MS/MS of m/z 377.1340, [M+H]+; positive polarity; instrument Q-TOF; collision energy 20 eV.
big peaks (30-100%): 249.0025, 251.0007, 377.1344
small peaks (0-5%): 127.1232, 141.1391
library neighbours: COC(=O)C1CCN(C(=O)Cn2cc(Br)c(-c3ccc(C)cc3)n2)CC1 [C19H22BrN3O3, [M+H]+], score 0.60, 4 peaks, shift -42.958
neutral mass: 376.1263
formula: C18H25BrN4
smiles: c1(C)nn(-c2ccc(Br)cc2)cc1CN1CCCC(CNC)C1
name: [(1-{[1-(4-bromophenyl)-3-methyl-1H-pyrazol-4-yl]methyl}piperidin-3-yl)methyl](methyl)amine
